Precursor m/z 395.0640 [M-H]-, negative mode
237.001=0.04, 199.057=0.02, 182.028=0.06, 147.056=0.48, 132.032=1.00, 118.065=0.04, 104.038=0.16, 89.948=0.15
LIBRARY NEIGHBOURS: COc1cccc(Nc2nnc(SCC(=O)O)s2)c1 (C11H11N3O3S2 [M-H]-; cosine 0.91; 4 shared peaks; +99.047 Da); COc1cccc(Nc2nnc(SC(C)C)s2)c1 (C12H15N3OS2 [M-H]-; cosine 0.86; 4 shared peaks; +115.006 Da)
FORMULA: C19H16N4O2S2
FRAGMENTS: 118.065 C8H8N-
NAME: N-(3-methoxyphenyl)-5-{[(5-phenyl-1,3-oxazol-2-yl)methyl]sulfanyl}-1,3,4-thiadiazol-2-amine
SMILES: COc1cccc(Nc2nnc(SCc3ncc(-c4ccccc4)o3)s2)c1
INSTRUMENT: Bruker timsTOF Pro 2
COLLISION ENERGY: 60 eV
CCS: 266.8
